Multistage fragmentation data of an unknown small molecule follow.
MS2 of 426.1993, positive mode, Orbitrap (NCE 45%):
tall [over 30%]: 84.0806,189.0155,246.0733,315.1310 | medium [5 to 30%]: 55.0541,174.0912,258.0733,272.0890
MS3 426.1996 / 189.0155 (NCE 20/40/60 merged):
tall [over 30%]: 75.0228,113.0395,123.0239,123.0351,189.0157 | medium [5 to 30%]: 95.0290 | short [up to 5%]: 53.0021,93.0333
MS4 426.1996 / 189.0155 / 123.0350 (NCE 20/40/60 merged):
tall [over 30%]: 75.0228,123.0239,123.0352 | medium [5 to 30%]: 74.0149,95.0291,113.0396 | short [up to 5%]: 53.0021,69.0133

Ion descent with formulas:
C21H27F3N3O3+, minus C13H23N3O gives C8H4F3O2+
1. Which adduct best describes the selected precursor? [M+H]+
2. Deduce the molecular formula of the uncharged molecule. C21H26F3N3O3
3. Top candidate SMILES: C1CN(C(=O)c2ccccc2OC(F)(F)F)CCN(C2CCN(CC3CC3)C2=O)C1
4. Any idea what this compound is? 1-(CYCLOPROPYLMETHYL)-3-{4-[2-(TRIFLUOROMETHOXY)BENZOYL]-1,4-DIAZEPAN-1-YL}PYRROLIDIN-2-ONE
